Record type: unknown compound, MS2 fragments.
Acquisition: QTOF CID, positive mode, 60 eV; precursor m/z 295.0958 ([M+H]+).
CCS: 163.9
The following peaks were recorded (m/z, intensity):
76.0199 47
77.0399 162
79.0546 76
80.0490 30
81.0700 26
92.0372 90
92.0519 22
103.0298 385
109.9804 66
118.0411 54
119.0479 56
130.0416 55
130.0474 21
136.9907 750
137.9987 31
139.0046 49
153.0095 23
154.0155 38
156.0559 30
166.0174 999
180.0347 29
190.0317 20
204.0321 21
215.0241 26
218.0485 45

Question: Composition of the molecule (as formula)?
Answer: C13H15ClN4O2
Question: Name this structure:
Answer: 2-[1-(3-chloro-5-cyanopyridin-2-yl)piperidin-4-yl]-2-hydroxyacetamide
Question: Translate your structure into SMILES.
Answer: C(N)(=O)C(O)C1CCN(c2ncc(C#N)cc2Cl)CC1
